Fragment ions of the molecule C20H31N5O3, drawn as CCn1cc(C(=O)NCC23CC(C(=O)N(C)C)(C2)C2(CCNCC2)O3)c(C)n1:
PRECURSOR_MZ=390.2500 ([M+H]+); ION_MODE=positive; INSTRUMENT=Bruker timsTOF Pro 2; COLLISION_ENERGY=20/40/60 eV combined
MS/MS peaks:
mz,intensity,formula
109.040,45,C5H5N2O+
136.076,2,C8H10NO+
137.072,100,C7H9N2O+
146.097,6,C10H12N+
174.092,9,C11H12NO+
272.140,3,C15H18N3O2+
327.181,28,C18H23N4O2+
345.193,10,C18H25N4O3+
361.224,4,C19H29N4O3+
372.239,10,C20H30N5O2+
390.251,20,C20H32N5O3+
